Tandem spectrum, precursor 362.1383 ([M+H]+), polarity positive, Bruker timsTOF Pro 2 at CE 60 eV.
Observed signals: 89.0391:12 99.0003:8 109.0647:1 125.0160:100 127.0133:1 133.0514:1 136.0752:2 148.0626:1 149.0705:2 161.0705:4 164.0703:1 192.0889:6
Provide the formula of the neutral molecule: C17H20ClN5O2
Canonical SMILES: COCc1cc(N(CCCO)Cc2cccc(Cl)c2)n2ncnc2n1
